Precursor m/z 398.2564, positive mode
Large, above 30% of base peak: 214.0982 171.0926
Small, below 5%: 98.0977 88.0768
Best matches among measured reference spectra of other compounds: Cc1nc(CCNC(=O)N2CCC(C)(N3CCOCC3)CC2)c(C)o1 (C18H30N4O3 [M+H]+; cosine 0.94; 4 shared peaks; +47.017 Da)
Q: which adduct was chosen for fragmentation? [M+H]+
Possible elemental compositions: C20H36N3O3P (-0.8 ppm), C22H31N5O2 (+3.4 ppm), C18H37ClFN3O3 (-4.1 ppm), C15H36N5O5P (+9.4 ppm); 37 CHNOPSFCl formulas within 10 ppm
Which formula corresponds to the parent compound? C22H31N5O2
Proposed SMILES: CC1(N2CCOCC2)CCN(C(=O)NCc2nc3ccccc3n2C2CC2)CC1
MS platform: Bruker timsTOF Pro 2
Energy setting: 40 eV
CCS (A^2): 205.0
